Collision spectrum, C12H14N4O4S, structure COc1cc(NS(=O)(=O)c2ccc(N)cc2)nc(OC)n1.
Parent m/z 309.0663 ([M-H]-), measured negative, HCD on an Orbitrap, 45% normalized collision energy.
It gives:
over 30%: 66.009 309.066 [C12H13N4O4S-]
5 to 30%: 65.014 122.035 [C5H4N3O-] 154.062 [C6H8N3O2-] 174.067 195.023 229.072
